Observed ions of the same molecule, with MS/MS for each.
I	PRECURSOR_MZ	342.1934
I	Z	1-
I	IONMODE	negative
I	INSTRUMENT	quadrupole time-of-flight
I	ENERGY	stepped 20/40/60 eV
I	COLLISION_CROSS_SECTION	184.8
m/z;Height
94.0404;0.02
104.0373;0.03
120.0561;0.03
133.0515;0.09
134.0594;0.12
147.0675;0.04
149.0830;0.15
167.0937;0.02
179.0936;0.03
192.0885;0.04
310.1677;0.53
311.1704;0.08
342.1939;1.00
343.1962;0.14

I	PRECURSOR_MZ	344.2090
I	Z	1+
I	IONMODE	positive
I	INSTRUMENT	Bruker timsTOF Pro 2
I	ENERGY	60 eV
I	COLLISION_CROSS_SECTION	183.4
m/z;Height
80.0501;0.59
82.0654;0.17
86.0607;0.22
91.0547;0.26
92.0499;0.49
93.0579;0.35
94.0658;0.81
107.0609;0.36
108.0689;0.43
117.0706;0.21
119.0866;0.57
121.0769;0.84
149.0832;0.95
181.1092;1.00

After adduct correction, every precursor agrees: 343.2007 from 342.1934 as [M-H]-; 343.2017 from 344.2090 as [M+H]+.
1. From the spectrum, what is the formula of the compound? C18H25N5O2
2. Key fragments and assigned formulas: from the [M+H]+ precursor, 181.1092 C8H13N4O+, 149.0832 C7H9N4+, 121.0769 C7H9N2+, 94.0658 C6H8N+, 80.0501 C5H6N+
3. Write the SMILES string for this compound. COC1CN(CC(=O)NCCc2ccccc2C)CC1c1c[nH]nn1
